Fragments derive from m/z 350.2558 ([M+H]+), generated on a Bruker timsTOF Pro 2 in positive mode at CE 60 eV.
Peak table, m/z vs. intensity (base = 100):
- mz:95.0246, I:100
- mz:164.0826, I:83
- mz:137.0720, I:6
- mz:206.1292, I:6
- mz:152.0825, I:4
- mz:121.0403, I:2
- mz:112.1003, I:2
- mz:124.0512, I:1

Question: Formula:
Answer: C18H31N5O2
Question: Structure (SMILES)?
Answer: CCN(CC)C(=O)CN1CCCN(C(=O)c2ccnn2C(C)C)CC1
Question: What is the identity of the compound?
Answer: N,N-diethyl-2-{4-[1-(propan-2-yl)-1H-pyrazole-5-carbonyl]-1,4-diazepan-1-yl}acetamide
